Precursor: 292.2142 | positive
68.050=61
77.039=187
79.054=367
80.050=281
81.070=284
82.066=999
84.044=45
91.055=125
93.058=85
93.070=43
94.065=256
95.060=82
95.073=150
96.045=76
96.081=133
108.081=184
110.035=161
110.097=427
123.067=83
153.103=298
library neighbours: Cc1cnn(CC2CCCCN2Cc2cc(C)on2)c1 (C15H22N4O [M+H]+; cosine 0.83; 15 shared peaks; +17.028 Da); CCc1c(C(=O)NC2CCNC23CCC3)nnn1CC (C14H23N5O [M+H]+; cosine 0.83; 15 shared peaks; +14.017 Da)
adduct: [M+H]+
neutral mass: 291.2059
formula: C15H25N5O
groups: amide, tertiary amine, piperidine
smiles: Cc1c(C(=O)N(C)C2CN3CCC2CC3)nnn1C(C)C
instrument: Bruker timsTOF Pro 2
collision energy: 60 eV
ccs: 177.8
